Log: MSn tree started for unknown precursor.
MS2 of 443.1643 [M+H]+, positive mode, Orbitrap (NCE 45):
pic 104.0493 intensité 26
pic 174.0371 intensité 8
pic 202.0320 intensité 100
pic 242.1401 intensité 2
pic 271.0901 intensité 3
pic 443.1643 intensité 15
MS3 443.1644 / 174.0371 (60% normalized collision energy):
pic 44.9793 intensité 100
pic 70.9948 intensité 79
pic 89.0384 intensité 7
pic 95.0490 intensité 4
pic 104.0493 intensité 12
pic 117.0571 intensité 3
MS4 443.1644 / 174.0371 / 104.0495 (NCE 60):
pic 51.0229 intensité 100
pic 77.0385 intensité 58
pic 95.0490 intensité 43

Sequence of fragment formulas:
C24H23N6OS+, minus C14H15N5O gives C10H8NS+
Anyone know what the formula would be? C24H22N6OS. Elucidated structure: Cc1nc(-c2ccccc2)sc1C(=O)N1CCN(c2ccc(-c3ccncc3)nn2)CC1.
